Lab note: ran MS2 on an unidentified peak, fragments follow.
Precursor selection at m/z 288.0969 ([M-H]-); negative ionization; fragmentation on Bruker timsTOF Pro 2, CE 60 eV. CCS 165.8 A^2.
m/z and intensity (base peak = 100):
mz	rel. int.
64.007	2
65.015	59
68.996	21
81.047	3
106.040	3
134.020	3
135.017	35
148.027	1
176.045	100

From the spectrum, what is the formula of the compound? C12H14F3N3O2
What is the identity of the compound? rac-(1R,2S)-2-{[2-methyl-6-(trifluoromethyl)pyrimidin-4-yl]amino}cyclopentane-1-carboxylic acid
Write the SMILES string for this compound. Cc1nc(NC2CCCC2C(=O)O)cc(C(F)(F)F)n1
